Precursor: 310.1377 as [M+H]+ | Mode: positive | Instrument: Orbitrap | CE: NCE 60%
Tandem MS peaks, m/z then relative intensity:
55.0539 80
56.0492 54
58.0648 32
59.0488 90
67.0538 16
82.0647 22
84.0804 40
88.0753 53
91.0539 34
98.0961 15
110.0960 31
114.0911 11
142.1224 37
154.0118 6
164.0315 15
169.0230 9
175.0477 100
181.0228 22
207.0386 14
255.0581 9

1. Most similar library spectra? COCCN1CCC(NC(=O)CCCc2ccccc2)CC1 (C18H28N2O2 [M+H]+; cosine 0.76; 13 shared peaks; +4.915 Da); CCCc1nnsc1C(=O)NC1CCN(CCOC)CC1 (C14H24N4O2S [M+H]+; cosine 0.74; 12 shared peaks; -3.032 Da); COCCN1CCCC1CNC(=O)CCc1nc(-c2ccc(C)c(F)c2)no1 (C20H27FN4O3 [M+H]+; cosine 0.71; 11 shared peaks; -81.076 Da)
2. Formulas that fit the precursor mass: C10H20F5N3S (+2.0 ppm), C15H20FN3OS (-2.2 ppm), C9H19F4N3O4 (-2.4 ppm), C17H24ClNS (-4.4 ppm), C15H17F2N3O2 (+5.0 ppm); 16 CHNOPSFCl formulas within 5 ppm
3. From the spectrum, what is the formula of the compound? C15H20FN3OS
4. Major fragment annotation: 142.1224 C8H16NO+; 91.0539 C7H7+; 88.0753 C4H10NO+; 84.0804 C5H10N+; 59.0488 C3H7O+; 58.0648 C3H8N+; 56.0492 C3H6N+; 55.0539 C4H7+
5. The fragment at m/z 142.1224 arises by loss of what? C7H5FN2S
6. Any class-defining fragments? 84.0804 = tetrahydropyridinium (piperidine type)
7. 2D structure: COCCN1CCC(Nc2nc3cccc(F)c3s2)CC1
